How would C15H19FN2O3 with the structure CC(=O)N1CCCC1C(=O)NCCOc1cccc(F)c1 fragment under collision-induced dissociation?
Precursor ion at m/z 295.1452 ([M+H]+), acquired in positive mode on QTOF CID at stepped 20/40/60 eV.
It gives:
strong (>30%): 70.0652 112.0762 140.0711
weak (<5%): 253.1343
CCS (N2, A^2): 164.4
